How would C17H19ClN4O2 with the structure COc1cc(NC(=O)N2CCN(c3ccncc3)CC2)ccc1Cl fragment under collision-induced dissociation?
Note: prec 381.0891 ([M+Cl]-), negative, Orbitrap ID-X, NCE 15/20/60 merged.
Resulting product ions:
# 30-100%
345.1122 [C17H18ClN4O2-]
# 5-30%
93.0454 [C5H5N2-] 162.1031 [C9H12N3-]
